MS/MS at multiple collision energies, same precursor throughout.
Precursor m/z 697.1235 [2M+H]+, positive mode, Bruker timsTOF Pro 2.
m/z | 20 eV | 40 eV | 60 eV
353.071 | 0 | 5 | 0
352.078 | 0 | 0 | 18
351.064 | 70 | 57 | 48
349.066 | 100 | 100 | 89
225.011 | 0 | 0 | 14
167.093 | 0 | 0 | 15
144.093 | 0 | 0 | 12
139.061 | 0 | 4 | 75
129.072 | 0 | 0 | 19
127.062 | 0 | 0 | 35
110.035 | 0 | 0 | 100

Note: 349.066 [C15H18BrN4O+] is the top peak at low CE, replaced by 110.035 [C4H4N3O+] once the energy is high.
Question: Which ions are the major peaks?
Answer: 349.066 C15H18BrN4O+, 167.093 C7H11N4O+, 129.072 C10H9+, 127.062 C4H7N4O+, 110.035 C4H4N3O+
Question: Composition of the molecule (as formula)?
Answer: C15H17BrN4O
Question: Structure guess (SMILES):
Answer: Cn1cnc(C(=O)N2CCCC2Cc2ccc(Br)cc2)n1
Question: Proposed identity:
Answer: 3-{2-[(4-bromophenyl)methyl]pyrrolidine-1-carbonyl}-1-methyl-1H-1,2,4-triazole
